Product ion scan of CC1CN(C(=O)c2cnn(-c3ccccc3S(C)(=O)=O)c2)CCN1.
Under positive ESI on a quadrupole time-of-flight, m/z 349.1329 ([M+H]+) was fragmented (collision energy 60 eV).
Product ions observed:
productMz <- c(77.039, 80.049, 103.042, 113.039, 114.047, 115.042, 131.038, 136.022, 143.037, 159.032, 170.049, 222.022, 249.034)
rel_int <- c(5, 2, 7, 3, 43, 5, 3, 2, 100, 16, 11, 10, 15)
ion <- c("C6H5+", "C5H6N+", NA, NA, NA, NA, NA, NA, NA, NA, "C10H6N2O+", NA, "C11H9N2O3S+")
CCS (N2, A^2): 180.9
